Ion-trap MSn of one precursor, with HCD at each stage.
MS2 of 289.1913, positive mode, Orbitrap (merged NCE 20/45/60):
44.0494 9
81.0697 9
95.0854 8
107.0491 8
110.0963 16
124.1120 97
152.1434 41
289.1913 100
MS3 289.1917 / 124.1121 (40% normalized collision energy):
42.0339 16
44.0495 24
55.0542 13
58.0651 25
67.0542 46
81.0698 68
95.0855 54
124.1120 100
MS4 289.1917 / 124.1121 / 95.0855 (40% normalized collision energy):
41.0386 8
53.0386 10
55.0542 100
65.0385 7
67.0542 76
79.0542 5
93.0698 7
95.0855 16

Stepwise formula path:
C17H25N2O2+, minus C9H11NO2 gives C8H14N+, minus CH3N gives C7H11+
Which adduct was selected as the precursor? [M+H]+
What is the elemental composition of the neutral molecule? C17H24N2O2
Top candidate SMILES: NC(=O)c1ccc(OCCCN2CC3CCCC3C2)cc1
